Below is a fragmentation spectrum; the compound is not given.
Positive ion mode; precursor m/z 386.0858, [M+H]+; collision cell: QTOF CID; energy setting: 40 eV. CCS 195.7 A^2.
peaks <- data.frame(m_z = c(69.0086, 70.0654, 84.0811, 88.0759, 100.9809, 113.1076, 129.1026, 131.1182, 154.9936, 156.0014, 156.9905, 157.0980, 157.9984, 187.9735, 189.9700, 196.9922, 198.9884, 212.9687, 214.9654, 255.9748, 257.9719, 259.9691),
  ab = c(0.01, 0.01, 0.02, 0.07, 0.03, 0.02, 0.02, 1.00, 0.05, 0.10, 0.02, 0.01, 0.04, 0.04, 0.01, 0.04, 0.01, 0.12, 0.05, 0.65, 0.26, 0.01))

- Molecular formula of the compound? C15H17ClFN5O2S
- Annotated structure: O=C(Nc1nnc(-c2c(F)cccc2Cl)s1)N1CCN(CCO)CC1
